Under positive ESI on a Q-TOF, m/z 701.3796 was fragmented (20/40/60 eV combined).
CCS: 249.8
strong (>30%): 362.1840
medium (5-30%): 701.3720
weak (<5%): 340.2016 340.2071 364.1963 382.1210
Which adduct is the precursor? [2M+Na]+. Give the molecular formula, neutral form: C20H25N3O2.
